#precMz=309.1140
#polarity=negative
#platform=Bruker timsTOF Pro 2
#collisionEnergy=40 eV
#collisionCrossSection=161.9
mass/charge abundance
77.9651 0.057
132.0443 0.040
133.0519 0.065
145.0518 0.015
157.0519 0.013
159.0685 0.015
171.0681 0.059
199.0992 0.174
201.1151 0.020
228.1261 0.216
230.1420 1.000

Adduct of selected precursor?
[M-H]-
Formula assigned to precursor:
C12H17N6O2S-
Assign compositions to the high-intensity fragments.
230.1420 C12H16N5-, 228.1261 C12H14N5-, 199.0992 C11H11N4-, 171.0681 C9H7N4-, 133.0519 C6H5N4-, 77.9651 NO2S-
Molecular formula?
C12H18N6O2S
From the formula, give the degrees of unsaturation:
7
Structural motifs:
aniline nitrogen; sulfonamide; piperidine; pyrimidine
Please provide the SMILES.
O=S(N)(=O)NCC1CCCN(c2ncnc3[nH]ccc23)C1
Common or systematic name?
N-[(1-{7H-pyrrolo[2,3-d]pyrimidin-4-yl}piperidin-3-yl)methyl]aminosulfonamide
